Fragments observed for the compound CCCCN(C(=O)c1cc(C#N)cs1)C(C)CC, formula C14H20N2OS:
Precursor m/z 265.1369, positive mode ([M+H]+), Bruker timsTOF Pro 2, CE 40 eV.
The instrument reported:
# +++, >30%
110.0062,135.9856
# ++, 5-30%
135.0015,153.0122
# +, <5%
82.9951,107.9906,209.0748
